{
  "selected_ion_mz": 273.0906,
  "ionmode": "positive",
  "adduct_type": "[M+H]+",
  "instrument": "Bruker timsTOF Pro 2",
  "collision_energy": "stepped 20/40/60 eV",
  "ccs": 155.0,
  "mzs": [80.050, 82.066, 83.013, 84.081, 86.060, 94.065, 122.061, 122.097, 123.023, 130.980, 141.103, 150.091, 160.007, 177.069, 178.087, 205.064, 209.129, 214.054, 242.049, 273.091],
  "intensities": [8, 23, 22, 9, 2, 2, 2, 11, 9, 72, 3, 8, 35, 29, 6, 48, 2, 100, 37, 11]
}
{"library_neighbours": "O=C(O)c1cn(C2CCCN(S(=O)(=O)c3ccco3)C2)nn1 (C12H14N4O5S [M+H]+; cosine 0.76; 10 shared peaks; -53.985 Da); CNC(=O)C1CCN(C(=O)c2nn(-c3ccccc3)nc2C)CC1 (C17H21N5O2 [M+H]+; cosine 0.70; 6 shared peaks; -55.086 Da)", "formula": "C11H16N2O4S", "diagnostic_ions": "84.081 = tetrahydropyridinium (piperidine type)", "smiles": "CNC(=O)C1CCN(S(=O)(=O)c2ccco2)CC1"}
